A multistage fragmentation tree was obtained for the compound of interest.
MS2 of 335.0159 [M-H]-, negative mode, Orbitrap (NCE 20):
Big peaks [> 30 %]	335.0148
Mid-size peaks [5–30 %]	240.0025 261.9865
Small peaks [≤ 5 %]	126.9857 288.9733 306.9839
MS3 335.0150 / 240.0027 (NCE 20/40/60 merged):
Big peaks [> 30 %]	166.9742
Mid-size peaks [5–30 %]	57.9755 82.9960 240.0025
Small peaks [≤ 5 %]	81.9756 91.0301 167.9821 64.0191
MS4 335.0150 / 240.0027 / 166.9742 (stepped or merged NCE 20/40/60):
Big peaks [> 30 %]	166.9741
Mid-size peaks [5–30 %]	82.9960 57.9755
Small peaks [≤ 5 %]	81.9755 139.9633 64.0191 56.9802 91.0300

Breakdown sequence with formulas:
C14H11N2O4S2-, minus C5H3O2 gives C9H8N2O2S2-, minus C3H5O2 gives C6H3N2S2-
Q: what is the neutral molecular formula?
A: C14H12N2O4S2
Q: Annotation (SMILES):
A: CCOC(=O)c1sc(NC(=O)c2ccco2)c(SC#N)c1C
